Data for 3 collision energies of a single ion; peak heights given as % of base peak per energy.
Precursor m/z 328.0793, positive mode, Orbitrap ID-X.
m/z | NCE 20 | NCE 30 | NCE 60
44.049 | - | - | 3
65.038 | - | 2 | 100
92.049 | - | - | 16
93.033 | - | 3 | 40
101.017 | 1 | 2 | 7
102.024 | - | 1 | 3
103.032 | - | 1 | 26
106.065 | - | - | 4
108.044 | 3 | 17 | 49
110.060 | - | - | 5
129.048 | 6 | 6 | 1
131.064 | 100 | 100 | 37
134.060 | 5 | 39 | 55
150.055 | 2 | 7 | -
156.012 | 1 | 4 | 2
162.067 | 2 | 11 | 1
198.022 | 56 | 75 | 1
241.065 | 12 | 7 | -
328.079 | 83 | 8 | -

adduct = [M+H]+
fragments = 241.065 C10H13N2O3S+, 198.022 C8H8NO3S+, 134.060 C8H8NO+, 131.064 C5H11N2S+, 103.032 C3H7N2S+, 92.049 C6H6N+
formula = C13H17N3O3S2
smiles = CCSC1=NCCN1S(=O)(=O)c1ccc(NC(C)=O)cc1
